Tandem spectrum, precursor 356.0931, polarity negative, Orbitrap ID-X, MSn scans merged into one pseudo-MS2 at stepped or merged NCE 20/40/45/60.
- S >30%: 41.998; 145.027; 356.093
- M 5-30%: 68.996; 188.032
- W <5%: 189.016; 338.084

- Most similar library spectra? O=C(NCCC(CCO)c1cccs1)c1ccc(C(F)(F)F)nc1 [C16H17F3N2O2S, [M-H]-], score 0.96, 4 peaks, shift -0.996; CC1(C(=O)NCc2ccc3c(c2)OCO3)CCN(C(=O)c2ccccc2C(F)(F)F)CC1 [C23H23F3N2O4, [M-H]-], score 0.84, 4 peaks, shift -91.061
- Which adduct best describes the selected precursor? [M-H]-
- What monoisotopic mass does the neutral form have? 357.1010
- Possible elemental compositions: C13H25FNO3PS2 (+1.8 ppm), C17H18F3NO2S (-1.8 ppm), C16H21Cl2N3O2 (-2.0 ppm), C12H21F2N3O3S2 (+3.2 ppm), C11H18ClF2N5O4 (-3.3 ppm); 51 CHNOPSFCl formulas within 5 ppm
- Formula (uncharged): C17H18F3NO2S
- What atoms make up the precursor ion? C17H17F3NO2S-
- What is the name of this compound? N-[5-hydroxy-3-(thiophen-3-yl)pentyl]-3-(trifluoromethyl)benzamide
- Annotation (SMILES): O=C(NCCC(CCO)c1ccsc1)c1cccc(C(F)(F)F)c1
